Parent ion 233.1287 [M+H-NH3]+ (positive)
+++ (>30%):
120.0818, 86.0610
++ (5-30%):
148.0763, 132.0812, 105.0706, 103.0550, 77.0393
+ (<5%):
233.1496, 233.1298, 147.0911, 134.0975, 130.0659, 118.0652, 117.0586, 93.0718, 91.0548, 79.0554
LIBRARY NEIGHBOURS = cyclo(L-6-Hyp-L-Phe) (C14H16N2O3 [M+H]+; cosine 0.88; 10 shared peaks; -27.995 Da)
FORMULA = C13H19N3O2
FRAGMENTS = 120.0818 C8H10N+, 103.0550 C8H7+, 86.0610 C4H8NO+
RDBE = 6
SMILES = C1COCC(C(=O)NCC(N)c2ccccc2)N1
INSTRUMENT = Bruker timsTOF Pro 2
COLLISION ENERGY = 20/40/60 eV combined
CCS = 151.5
